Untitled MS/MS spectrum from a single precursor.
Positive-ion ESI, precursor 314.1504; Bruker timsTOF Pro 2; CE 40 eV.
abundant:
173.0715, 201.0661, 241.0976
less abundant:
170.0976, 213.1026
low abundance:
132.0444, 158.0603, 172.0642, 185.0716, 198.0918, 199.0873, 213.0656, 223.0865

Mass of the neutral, [M+H]+ basis: 314.1504 - 1.0073 = 313.1431 Da
Exam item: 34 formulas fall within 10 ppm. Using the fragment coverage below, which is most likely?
C8H21FN7O3P +1.2 ppm, 98%
C17H19N3O3 +1.5 ppm, 100%
C10H16FN9O2 +6.5 ppm, 100%
Parsimony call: C17H19N3O3 (+1.5 ppm, RDBE 10) beats C10H16FN9O2, which covers the fragments equally but needs more heteroatom kinds.
My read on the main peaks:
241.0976 C14H13N2O2+, loss of C3H7NO
213.1026 C13H13N2O+, loss of C4H7NO2
201.0661 C11H9N2O2+, loss of C6H11NO
198.0918 C13H12NO+, loss of C4H8N2O2
173.0715 C10H9N2O+, loss of C7H11NO2
Best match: O=C(CCc1nc2ccccc2c(=O)n1C1CC1)N1CC(O)C1 [C17H19N3O3]
